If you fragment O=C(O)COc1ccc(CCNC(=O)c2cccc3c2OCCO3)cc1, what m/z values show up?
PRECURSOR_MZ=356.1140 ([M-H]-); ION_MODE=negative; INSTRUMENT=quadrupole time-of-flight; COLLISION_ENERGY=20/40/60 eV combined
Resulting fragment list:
strong (>30%): 298.1088 [C17H16NO4-] 356.1141 [C19H18NO6-]
medium (5-30%): 109.0288 [C6H5O2-] 152.0353 [C7H6NO3-] 178.0511 [C9H8NO3-] 272.0924 [C15H14NO4-] 312.1234 [C18H18NO4-]
weak (<5%): 165.0430 [C8H7NO3-]
